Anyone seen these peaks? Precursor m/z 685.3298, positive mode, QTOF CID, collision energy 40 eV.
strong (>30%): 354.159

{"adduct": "[2M+Na]+", "formula": "C18H22FN3O2", "fragments": "354.159 C18H22FN3NaO2+"}
